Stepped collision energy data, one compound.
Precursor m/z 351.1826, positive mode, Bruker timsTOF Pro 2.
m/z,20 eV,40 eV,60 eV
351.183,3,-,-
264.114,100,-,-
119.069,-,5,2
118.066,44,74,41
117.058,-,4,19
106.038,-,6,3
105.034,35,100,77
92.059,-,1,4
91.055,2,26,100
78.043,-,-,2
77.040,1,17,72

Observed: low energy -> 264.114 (C16H14N3O+) base peak; high energy -> 91.055 (C7H7+) base peak.
Q: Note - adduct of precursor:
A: [M+H]+
Q: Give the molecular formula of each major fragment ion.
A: 264.114 C16H14N3O+, 118.066 C8H8N+, 117.058 C8H7N+, 91.055 C7H7+, 77.040 C6H5+
Q: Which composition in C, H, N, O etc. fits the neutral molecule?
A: C20H22N4O2
Q: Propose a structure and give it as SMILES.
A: c1ccc(-c2nc(CNc3ccccc3CN3CCOCC3)no2)cc1
